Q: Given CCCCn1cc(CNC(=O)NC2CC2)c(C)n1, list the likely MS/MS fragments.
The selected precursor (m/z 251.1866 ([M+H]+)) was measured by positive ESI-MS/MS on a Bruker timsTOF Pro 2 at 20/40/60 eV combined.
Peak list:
+++ 30-100% | 251.1873, 194.1292, 151.1233, 139.1233, 95.0606
++ 5-30% | 138.0664, 109.0763, 83.0604, 68.0496
+ 0-5% | 66.0340
CCS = 165.3
